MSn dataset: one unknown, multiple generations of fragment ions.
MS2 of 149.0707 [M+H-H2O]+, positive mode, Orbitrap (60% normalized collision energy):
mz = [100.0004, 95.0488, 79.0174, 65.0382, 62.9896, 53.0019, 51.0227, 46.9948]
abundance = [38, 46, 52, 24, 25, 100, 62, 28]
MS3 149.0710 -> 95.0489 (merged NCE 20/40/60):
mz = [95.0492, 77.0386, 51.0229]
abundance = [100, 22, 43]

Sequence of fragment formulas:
C8H9N2O+ -(C2H2N2)-> C6H7O+
Formula	C8H10N2O2
Name	4,5,6,7-Tetrahydropyrazolo[1,5-a]pyridine-2-carboxylic acid
Smiles	O=C(O)c1cc2n(n1)CCCC2
